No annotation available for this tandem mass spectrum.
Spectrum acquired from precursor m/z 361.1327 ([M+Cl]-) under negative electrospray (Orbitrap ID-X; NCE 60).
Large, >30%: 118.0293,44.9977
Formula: C19H22N2O3
Smiles: CCOc1ccc(NC(=O)NCC2(O)Cc3ccccc3C2)cc1
